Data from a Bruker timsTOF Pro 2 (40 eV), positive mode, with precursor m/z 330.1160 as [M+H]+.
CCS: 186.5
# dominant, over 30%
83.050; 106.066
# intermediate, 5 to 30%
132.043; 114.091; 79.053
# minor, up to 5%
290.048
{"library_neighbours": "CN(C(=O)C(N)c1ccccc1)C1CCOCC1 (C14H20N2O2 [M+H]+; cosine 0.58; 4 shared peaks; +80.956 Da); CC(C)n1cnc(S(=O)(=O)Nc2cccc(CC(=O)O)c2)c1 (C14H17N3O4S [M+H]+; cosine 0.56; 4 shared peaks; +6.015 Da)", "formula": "C18H19NO3S", "smiles": "CC1CC1C(=O)Nc1ccccc1CS(=O)(=O)c1ccccc1", "name": "N-{2-[(benzenesulfonyl)methyl]phenyl}-2-methylcyclopropane-1-carboxamide"}
